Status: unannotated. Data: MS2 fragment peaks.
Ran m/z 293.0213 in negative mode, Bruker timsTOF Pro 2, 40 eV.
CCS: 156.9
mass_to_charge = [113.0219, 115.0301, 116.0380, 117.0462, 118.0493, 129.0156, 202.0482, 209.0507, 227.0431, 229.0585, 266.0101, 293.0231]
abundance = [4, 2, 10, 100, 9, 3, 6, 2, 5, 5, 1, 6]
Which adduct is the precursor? [M-H]-
Composition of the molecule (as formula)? C13H8F2N2O2S
Compound: N-(2-cyanophenyl)-3,4-difluorobenzene-1-sulfonamide
Any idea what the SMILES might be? N#Cc1ccccc1NS(=O)(=O)c1ccc(F)c(F)c1
